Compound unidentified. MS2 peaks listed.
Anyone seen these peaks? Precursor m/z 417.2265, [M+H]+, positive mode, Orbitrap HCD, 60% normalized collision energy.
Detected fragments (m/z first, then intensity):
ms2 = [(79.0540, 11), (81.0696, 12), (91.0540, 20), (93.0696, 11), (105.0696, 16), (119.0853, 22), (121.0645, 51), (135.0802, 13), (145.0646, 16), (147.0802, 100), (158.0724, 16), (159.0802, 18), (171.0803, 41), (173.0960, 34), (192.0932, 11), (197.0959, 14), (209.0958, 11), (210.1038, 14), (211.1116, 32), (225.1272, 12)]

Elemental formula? C24H32O6
Chemotaxonomic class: Steroids and steroid derivatives / Hydroxysteroids
Structure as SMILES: CC1(C)OC2CC3C4CCC5=CC(=O)C=CC5(C)C4C(O)CC3(C)C2(C(=O)CO)O1
Give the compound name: Desonide
